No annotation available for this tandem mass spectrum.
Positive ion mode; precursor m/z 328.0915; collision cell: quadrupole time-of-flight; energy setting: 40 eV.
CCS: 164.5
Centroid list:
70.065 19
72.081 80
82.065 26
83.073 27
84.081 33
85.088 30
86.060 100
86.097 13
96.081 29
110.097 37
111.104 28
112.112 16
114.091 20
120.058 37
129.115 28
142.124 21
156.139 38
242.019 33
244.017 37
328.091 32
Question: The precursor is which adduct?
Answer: [M+H]+
Question: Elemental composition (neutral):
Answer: C15H22BrNO2
Question: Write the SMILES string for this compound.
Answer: CC(O)C1CCCN(CCOc2ccccc2Br)C1
